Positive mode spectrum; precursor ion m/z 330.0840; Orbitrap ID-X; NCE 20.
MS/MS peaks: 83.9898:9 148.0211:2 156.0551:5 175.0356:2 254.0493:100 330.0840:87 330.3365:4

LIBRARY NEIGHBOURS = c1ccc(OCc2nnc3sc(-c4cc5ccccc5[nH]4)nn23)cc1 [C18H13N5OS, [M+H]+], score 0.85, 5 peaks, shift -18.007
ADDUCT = [M+H]+
FORMULA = C15H15N5S2
GROUPS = thioether, benzene ring, indole
SMILES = CCCSCc1nnc2sc(-c3cc4ccccc4[nH]3)nn12
